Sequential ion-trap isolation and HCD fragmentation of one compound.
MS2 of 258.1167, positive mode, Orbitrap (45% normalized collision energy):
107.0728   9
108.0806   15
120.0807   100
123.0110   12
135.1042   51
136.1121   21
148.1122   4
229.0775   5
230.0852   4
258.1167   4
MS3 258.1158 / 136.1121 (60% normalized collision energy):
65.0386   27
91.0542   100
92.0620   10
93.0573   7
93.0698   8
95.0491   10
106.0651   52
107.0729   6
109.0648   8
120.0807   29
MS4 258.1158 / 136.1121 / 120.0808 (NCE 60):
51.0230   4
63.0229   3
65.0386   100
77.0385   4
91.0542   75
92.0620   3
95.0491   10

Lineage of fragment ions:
C12H20NO3S+, minus C3H6O3S gives C9H14N+, minus CH4 gives C8H10N+
1. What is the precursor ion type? [M+H]+
2. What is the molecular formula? C12H19NO3S
3. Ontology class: Toluenes
4. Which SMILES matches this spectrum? CCN(CCCS(=O)(=O)O)c1cccc(C)c1
